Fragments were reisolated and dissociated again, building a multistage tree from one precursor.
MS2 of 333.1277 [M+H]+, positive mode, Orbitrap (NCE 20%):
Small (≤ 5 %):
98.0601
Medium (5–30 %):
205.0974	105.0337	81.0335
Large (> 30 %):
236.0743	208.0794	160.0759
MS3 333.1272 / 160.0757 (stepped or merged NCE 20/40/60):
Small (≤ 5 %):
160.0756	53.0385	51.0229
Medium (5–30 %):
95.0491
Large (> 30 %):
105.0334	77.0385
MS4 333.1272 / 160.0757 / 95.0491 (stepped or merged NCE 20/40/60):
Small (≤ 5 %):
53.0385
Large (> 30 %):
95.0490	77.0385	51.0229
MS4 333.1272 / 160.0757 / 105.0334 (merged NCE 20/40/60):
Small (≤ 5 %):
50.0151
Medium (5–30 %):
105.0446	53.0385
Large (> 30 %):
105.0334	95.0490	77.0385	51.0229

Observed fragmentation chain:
C17H21N2O3S+, minus C7H11NO2S gives C10H10NO+, minus C3H5N gives C7H5O+
Question: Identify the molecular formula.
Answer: C17H20N2O3S
Question: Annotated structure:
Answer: CSCCC(NC(=O)c1ccccc1)C(=O)NCc1ccco1
